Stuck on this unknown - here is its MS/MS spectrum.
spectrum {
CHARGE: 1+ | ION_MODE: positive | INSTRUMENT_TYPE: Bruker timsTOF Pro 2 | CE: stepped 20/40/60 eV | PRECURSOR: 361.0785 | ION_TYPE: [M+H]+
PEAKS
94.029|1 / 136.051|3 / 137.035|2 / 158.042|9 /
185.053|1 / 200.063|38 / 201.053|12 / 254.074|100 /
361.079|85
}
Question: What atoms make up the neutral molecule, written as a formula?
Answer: C13H14F2N4O4S
Question: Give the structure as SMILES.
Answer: CN1CCC(c2nc(-c3cc(OCC(F)F)ccn3)no2)S1(=O)=O
